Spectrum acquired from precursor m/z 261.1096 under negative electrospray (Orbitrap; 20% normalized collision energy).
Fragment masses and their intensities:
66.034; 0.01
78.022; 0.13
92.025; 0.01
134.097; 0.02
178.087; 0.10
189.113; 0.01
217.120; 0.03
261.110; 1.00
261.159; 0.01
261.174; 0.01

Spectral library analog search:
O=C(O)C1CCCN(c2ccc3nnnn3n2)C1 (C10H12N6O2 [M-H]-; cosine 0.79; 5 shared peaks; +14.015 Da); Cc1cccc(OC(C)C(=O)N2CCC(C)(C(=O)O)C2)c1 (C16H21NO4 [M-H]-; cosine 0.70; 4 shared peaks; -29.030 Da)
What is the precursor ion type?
[M-H]-
Formula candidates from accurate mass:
C8H18ClF3N4 (-1.3 ppm), C6H14F4N6O (+1.4 ppm), C11H14N6O2 (-3.6 ppm), C12H23O2PS (+4.7 ppm); 11 CHNOPSFCl formulas within 5 ppm
Based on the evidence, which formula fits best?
C11H14N6O2
Which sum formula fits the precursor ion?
C11H13N6O2-
Predicted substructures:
carboxylic acid, piperidine
Proposed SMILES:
O=C(O)CC1CCCN(c2ccc3nnnn3n2)C1
